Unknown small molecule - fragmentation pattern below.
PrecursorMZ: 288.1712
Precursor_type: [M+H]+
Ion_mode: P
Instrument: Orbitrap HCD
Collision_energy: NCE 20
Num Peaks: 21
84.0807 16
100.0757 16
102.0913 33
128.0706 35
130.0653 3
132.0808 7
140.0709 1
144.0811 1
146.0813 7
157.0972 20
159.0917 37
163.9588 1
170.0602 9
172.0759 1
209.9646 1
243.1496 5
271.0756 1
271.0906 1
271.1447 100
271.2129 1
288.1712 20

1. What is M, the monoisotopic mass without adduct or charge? 287.1634
2. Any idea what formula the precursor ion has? C16H22N3O2+
3. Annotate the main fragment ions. 271.1447 C16H19N2O2+, 159.0917 C10H11N2+, 128.0706 C6H10NO2+
4. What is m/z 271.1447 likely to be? C16H19N2O2+
5. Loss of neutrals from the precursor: H3N (ammonia) to 271.1447
6. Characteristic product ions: 159.0917 = tryptophan immonium; 130.0653 = indolylmethyl (quinolinium); 84.0807 = tetrahydropyridinium (piperidine type)
7. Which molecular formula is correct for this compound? C16H21N3O2
8. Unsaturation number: 8
9. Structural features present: amide, alcohol, primary amine, benzene ring, indole, piperidine
10. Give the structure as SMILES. NC(Cc1c[nH]c2ccccc12)C(=O)N1CCCC(O)C1
11. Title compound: (2R)-2-amino-1-(3-hydroxypiperidin-1-yl)-3-(1H-indol-3-yl)propan-1-one
